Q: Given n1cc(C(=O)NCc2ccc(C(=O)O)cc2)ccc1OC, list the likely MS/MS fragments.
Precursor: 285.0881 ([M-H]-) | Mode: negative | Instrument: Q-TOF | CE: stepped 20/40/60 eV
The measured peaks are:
      mass  Rel. Int.
  106.0307         14
  108.0465         19
  151.0519         58
  211.0887         30
  241.0988        100
  285.0891         56
